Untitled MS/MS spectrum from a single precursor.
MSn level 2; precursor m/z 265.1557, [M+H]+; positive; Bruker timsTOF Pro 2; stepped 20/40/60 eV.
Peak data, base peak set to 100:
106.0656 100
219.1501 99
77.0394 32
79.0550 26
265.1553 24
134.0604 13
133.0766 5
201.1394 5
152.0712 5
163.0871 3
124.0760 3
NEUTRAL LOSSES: CH2O2 (formic acid (or H2O + CO)) to 219.1501
FORMULA: C14H20N2O3
SMILES: Cc1cc(C)nc(C(=O)NC(CC(C)C)C(=O)O)c1
NAME: (2S)-2-[(4,6-dimethylpyridin-2-yl)formamido]-4-methylpentanoic acid
